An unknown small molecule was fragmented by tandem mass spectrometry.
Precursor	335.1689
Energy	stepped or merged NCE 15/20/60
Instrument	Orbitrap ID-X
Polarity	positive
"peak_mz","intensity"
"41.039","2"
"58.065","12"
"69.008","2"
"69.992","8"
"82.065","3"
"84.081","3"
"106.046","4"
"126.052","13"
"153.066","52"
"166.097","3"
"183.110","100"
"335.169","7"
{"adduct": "[M+H]+", "neutral_mass": "334.1617", "precursor_ion": "C14H22F3N4O2+", "fragments": "183.110 C7H14F3N2+; 153.066 C7H9N2O2+; 126.052 C4H7F3N+; 106.046 C4H6F2N+; 58.065 C3H8N+", "formula": "C14H21F3N4O2", "rdbe": "5", "groups": "tertiary amine, urea, piperazine, trifluoromethyl", "smiles": "FC(F)(F)CN1CCN(C(=O)Nc2cc(C(C)C)on2)CC1C"}
